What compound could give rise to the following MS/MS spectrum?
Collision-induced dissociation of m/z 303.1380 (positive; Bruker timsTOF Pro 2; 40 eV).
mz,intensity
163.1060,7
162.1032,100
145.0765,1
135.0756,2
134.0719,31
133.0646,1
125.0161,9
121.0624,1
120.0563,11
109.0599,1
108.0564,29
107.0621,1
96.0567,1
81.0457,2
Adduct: [M+H]+
Precursor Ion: C16H20ClN4+
Fragments: 162.1032 C9H12N3+, 134.0719 C7H8N3+, 125.0161 C7H6Cl+, 120.0563 C6H6N3+, 108.0564 C5H6N3+
Diagnostic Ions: 125.0161 = chlorobenzyl
Formula: C16H19ClN4
Groups: secondary amine; aniline nitrogen; benzene ring; piperidine; aryl chloride
Smiles: Clc1ccccc1CNC1CCCN(c2cccnn2)C1
